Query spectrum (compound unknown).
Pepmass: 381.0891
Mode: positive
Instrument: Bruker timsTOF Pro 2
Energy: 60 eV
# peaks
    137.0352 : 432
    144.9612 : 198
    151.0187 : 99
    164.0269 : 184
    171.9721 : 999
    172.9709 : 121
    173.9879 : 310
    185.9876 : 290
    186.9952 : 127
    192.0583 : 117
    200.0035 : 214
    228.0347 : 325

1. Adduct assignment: [M+H]+
2. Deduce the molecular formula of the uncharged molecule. C17H18Cl2N4O2
3. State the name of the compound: N-[1-(2,4-dichlorophenyl)piperidin-3-yl]-2H,3H-pyrazolo[3,2-b][1,3]oxazole-6-carboxamide
4. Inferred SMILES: O=C(NC1CCCN(c2ccc(Cl)cc2Cl)C1)c1cc2n(n1)CCO2
